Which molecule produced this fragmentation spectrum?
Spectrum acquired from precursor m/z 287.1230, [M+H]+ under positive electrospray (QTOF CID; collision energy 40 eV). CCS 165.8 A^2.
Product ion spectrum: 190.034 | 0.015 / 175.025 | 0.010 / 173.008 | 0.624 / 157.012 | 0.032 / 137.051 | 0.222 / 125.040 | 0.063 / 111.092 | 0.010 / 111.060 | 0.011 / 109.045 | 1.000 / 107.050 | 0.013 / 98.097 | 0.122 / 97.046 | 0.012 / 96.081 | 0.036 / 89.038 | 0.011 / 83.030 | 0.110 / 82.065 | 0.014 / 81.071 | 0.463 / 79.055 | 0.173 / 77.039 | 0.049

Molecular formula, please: C13H19FN2O2S. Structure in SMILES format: Cc1ccc(F)c(S(=O)(=O)NC2CCCC2CN)c1. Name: N-[2-(aminomethyl)cyclopentyl]-2-fluoro-5-methylbenzene-1-sulfonamide.
